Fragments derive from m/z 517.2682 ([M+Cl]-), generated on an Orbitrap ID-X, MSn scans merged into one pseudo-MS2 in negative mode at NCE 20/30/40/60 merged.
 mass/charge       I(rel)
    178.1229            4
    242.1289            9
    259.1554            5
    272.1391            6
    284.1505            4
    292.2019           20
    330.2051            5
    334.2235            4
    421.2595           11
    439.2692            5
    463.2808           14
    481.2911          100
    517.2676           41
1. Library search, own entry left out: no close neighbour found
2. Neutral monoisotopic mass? 482.3005
3. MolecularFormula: C26H38N6O3
4. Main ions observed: 481.2911 C26H37N6O3-, 463.2808 C26H35N6O2-, 421.2595 C25H33N4O2-, 292.2019 C16H26N3O2-, 242.1289 C14H16N3O-
5. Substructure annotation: amide, guanidine, benzene ring
6. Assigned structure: NC(=O)C(Cc1ccccc1)NC(=O)C(CCCN=C(N)N)NC(=O)C12CC3CC(CC(C3)C1)C2
